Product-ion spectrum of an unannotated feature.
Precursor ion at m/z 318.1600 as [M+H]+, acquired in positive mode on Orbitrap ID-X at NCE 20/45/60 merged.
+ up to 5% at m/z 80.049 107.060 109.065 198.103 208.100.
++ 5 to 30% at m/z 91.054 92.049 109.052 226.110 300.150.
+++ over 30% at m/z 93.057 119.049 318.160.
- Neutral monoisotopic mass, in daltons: 317.1528
- Identify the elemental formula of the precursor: C20H20N3O+
- Identify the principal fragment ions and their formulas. 300.150 C20H18N3+; 226.110 C14H14N2O+; 119.049 C8H7O+; 93.057 C6H7N+; 92.049 C6H6N+; 91.054 C7H7+; 80.049 C5H6N+
- Which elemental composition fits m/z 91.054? C7H7+
- What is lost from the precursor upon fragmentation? H2O (water) to 300.150
- Determine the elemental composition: C20H19N3O
- What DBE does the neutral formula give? 13
- List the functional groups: amide, aniline nitrogen, benzene ring, pyridine
- Molecular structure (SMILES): c1ccc(C)cc1C(=O)Nc1ccc(NCc2cccnc2)cc1
- Any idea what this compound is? 3-Methyl-N-(4-((pyridin-3-ylmethyl)amino)phenyl)benzamide
